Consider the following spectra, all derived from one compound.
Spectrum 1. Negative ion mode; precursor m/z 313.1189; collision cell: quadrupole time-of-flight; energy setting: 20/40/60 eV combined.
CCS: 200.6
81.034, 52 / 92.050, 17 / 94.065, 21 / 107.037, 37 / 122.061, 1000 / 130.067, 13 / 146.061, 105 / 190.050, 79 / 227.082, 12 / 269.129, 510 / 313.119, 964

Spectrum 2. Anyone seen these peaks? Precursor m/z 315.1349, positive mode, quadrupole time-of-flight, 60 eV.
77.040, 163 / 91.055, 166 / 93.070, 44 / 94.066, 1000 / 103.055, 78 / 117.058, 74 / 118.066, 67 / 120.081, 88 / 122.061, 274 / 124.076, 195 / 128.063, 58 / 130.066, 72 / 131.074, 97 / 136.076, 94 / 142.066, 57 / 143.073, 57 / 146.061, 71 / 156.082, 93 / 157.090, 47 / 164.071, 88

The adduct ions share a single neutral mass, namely 314.1262 from 313.1189 as [M-H]-, 314.1276 from 315.1349 as [M+H]+.
1. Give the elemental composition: C17H18N2O4
2. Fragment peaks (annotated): from the [M+H]+ precursor, 124.076 C7H10NO+, 122.061 C7H8NO+, 94.066 C6H8N+, 91.055 C7H7+, 77.040 C6H5+
3. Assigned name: 5-(2-cyclopropyl-4-methyl-1,3-oxazole-5-amido)-2,4-dimethylbenzoic acid
4. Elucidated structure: Cc1cc(C)c(C(=O)O)cc1NC(=O)c1oc(C2CC2)nc1C
